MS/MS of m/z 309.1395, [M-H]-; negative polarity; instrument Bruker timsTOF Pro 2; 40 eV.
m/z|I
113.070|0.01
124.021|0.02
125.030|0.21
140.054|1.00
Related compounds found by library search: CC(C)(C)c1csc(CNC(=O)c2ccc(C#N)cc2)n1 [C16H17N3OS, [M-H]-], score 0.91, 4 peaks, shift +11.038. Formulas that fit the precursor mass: C14H22N4O2S (+1.4 ppm), C19H19FN2O (-4.4 ppm), C11H20F2N4O4 (+4.9 ppm); 28 CHNOPSFCl formulas within 10 ppm. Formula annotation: C14H22N4O2S. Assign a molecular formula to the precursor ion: C14H21N4O2S-. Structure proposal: CC1CN(C(=O)NCc2nc(C(C)(C)C)cs2)CC(=O)N1.
